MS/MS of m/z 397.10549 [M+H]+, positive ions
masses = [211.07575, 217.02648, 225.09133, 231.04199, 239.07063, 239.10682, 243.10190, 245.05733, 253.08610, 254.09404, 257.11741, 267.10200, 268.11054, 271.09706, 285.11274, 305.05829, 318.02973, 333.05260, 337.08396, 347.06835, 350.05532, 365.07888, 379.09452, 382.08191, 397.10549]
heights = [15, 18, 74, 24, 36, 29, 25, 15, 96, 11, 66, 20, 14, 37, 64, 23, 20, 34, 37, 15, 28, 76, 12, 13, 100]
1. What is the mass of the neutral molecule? 396.0974
2. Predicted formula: C18H21O8P
3. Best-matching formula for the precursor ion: C18H22O8P+
4. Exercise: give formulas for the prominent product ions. 365.07888 C17H18O7P+, 257.11741 C16H17O3+, 253.08610 C16H13O3+
5. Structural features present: methoxy; phosphate; benzene ring
6. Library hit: Fosbretabulin
7. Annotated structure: COc1ccc(C=Cc2cc(OC)c(OC)c(OC)c2)cc1OP(=O)(O)O
8. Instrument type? Orbitrap ID-X
9. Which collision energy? NCE 20
